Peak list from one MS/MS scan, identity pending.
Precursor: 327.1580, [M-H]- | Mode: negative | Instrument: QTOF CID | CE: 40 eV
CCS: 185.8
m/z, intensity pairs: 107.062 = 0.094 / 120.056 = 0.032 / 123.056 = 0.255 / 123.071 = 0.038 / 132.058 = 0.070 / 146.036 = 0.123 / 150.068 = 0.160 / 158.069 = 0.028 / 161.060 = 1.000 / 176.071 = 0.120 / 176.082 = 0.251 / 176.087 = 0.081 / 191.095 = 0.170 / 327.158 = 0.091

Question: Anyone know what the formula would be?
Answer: C16H20N6O2
Question: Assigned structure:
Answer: N(C(=O)c1cc(C)nc(C)n1)C1CC(=O)N(C)C1c1ccnn1C
